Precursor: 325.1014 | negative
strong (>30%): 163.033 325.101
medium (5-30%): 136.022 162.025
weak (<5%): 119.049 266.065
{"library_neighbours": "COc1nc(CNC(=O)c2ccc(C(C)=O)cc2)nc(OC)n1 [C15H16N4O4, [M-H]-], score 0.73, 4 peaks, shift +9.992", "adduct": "[M-H]-", "candidate_formulas": "C17H20ClFO3 (+0.5 ppm), C18H18N2O2S (-0.7 ppm), C11H15FN8OS (+4.0 ppm); 32 CHNOPSFCl formulas within 5 ppm", "formula": "C18H18N2O2S", "precursor_ion": "C18H17N2O2S-", "fragments": "266.065 C16H12NOS-, 163.033 C8H7N2S-, 162.025 C8H6N2S-, 136.022 C7H6NS-", "groups": "amide; methoxy; benzene ring; thiazole", "smiles": "COc1ccc(CCC(=O)Nc2nc3ccc(C)cc3s2)cc1", "name": "3-(4-methoxyphenyl)-N-(6-methyl-1,3-benzothiazol-2-yl)propanamide", "instrument": "Orbitrap ID-X", "collision_energy": "merged NCE 20/45/60"}
